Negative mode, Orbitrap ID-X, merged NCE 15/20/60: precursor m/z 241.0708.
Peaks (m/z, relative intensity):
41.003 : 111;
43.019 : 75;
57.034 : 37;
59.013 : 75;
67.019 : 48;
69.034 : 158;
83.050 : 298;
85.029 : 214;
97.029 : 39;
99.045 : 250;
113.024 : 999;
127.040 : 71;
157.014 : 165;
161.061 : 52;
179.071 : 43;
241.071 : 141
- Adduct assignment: [M-H]-
- Which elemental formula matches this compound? C11H14O6
- Structure, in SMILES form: CC=CC1OC2=C(C(=O)OC2(C)O)C(O)C1O
- Name: Massarilactone D
